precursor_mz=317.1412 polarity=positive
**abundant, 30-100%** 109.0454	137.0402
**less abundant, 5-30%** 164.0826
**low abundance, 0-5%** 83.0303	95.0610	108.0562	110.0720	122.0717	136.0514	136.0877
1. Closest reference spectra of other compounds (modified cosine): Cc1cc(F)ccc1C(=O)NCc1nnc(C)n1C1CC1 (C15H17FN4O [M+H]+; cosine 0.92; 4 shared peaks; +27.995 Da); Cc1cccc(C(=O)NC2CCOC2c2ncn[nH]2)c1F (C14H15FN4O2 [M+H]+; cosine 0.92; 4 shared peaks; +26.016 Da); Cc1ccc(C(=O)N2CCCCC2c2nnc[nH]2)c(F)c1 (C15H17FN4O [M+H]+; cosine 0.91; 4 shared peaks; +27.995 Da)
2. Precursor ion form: [M+H]+
3. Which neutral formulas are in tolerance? C16H17FN4O2 (+1.2 ppm), C13H18F2N4O3 (-2.4 ppm), C8H21FN6O4S (+3.2 ppm), C12H25FO6S (-5.3 ppm), C13H27ClFO3P (-9.8 ppm); 47 CHNOPSFCl formulas within 10 ppm
4. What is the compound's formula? C16H17FN4O2
5. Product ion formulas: 137.0402 C8H6FO+, 109.0454 C7H6F+
6. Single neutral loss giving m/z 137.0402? C8H12N4O
7. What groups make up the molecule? amide; lactam; benzene ring; pyrazole; aryl fluoride
8. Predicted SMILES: Cc1cc(C(=O)NC2CCN(c3cnn(C)c3)C2=O)ccc1F
9. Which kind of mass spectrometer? Bruker timsTOF Pro 2
10. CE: 40 eV
11. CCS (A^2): 177.5
